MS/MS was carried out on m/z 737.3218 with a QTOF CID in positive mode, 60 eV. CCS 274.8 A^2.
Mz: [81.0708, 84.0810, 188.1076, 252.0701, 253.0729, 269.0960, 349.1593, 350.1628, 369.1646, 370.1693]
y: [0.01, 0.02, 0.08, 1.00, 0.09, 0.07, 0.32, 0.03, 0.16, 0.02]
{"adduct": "[2M+H]+", "formula": "C18H25FN2O3S", "precursor_ion": "C36H51F2N4O6S2+", "fragments": "369.1646 C18H26FN2O3S+", "groups": "amide, sulfonamide, benzene ring, piperidine", "name": "rac-N-[(1R,2R)-2-fluorocyclohexyl]-4-(piperidine-1-sulfonyl)benzamide", "smiles": "O=C(NC1CCCCC1F)c1ccc(S(=O)(=O)N2CCCCC2)cc1"}
